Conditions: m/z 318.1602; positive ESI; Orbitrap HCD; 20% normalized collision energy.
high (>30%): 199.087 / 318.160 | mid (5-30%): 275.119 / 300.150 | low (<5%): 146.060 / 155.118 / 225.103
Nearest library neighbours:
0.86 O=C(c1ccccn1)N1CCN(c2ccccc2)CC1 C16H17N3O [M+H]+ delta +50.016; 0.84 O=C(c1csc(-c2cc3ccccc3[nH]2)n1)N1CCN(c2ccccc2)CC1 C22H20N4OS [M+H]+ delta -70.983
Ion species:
[M+H]+
Candidate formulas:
C20H19N3O (+0.4 ppm), C10H17F2N9O (+1.6 ppm), C10H25F2N5S2 (+3.1 ppm); 15 CHNOPSFCl formulas within 5 ppm
Chemical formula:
C20H19N3O
Predicted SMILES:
O=C(c1ccc2ccccc2n1)N1CCN(c2ccccc2)CC1
